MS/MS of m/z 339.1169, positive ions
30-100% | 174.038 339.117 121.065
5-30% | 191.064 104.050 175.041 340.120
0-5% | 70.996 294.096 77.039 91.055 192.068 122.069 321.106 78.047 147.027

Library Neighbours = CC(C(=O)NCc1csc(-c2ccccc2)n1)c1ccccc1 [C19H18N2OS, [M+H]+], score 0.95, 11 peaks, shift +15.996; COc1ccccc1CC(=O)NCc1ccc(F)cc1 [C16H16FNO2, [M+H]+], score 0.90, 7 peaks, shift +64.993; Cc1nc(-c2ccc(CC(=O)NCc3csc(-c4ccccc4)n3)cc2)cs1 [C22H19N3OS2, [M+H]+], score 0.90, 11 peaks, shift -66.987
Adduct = [M+H]+
Neutral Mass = 338.1089
Formula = C19H18N2O2S
Fragments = 191.064 C10H11N2S+; 174.038 C10H8NS+; 121.065 C8H9O+; 104.050 C7H6N+; 77.039 C6H5+
Smiles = COc1ccc(CC(=O)NCc2csc(-c3ccccc3)n2)cc1
Instrument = Bruker timsTOF Pro 2
Collision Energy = 20/40/60 eV combined
Ccs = 183.2
